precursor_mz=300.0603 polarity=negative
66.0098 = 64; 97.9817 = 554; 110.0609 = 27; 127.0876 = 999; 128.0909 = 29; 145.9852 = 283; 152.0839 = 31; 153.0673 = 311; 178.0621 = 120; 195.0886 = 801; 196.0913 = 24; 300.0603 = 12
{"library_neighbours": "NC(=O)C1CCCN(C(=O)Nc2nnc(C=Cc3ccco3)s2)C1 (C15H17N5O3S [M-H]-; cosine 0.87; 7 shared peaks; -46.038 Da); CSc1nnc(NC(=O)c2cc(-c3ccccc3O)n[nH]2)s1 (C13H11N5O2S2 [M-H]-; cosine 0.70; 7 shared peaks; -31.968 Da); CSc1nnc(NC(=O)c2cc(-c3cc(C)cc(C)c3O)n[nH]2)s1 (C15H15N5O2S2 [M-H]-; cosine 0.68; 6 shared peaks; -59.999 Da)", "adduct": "[M-H]-", "formula": "C10H15N5O2S2", "fragments": "153.0673 C7H9N2O2-, 127.0876 C6H11N2O-, 97.9817 C2N3S-", "groups": "amide, urea, thioether, piperidine", "smiles": "CSc1nsc(NC(=O)N2CCCC(C(N)=O)C2)n1", "instrument": "Bruker timsTOF Pro 2", "collision_energy": "40 eV", "ccs": "168.5"}
